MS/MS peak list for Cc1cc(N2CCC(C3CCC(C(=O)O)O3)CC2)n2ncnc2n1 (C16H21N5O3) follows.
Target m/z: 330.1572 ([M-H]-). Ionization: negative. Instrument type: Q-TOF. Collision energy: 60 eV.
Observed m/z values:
148.0633:999 83.0371:794 133.0497:124 123.0812:99 93.0348:64 133.0641:58 105.0344:55 121.0318:45 72.9946:44 120.0548:39 106.0420:31 120.0441:26
CCS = 181.8
